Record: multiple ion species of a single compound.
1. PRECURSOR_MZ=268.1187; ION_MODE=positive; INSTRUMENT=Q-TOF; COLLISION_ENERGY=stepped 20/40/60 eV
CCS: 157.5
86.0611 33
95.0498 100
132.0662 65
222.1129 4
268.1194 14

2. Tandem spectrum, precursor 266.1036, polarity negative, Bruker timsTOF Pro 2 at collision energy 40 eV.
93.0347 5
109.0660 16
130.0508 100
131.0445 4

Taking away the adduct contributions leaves 267.1114 from 268.1187 as [M+H]+, 267.1109 from 266.1036 as [M-H]-.
FORMULA	C13H17NO5
FRAGMENTS	from the [M-H]- precursor, 130.0508 C5H8NO3-, 109.0660 C7H9O-, 93.0347 C6H5O-
SMILES	Cc1ccc(CCC(=O)N2CCOC(C(=O)O)C2)o1
